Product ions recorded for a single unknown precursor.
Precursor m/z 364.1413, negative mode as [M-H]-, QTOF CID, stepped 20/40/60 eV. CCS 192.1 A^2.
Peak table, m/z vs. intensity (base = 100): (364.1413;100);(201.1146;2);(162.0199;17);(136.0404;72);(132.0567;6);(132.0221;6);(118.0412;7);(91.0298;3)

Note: [M-H]- assumed; M = 364.1413 + 1.0073 = 365.1486 Da.
Taking C19H19N5O3 from the 71 candidates at 10 ppm (-0.6 ppm error, RDBE 13).
Key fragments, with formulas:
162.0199 C8H4NO3-, loss of C11H14N4
136.0404 C7H6NO2-, loss of C12H12N4O
132.0567 C7H6N3-, loss of C12H12N2O3
118.0412 C6H4N3-, loss of C13H14N2O3
Fragments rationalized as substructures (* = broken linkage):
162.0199 *C(=O)Cc1ccc([N+](=O)[O-])cc1
136.0404 *Cc1ccc([N+](=O)[O-])cc1
132.0567 *C(*)c1nnc2ccccn12
118.0412 *c1nnc2ccccn12
Compound: O=C(Cc1ccc([N+](=O)[O-])cc1)N1CCCC(c2nnc3ccccn23)C1; Formula: C19H19N5O3
